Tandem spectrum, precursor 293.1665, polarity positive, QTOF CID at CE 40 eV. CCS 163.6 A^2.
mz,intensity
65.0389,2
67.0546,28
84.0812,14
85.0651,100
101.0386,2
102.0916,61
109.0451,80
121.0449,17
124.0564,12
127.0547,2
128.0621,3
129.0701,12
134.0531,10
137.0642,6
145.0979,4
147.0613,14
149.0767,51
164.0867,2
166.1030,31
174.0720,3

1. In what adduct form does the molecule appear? [M+H]+
2. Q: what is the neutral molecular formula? C16H21FN2O2
3. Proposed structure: O=C(NCC1(c2cccc(F)c2)CC1)NC1CCCOC1
